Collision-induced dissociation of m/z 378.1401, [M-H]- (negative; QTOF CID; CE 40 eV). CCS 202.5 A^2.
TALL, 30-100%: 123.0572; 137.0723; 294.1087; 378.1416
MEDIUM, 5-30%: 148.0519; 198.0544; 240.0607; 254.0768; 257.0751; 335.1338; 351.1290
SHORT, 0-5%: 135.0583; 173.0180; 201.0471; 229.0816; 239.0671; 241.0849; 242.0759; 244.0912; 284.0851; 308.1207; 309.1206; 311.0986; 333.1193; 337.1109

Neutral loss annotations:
CHN (hydrogen cyanide) to 351.1290, C2H3N (acetonitrile) to 337.1109
Predicted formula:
C20H21N5OS
Molecular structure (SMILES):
Cc1nc(O)c2c(n1)CN(c1nc(C3CC3)nc3sc4c(c13)CCCC4)C2
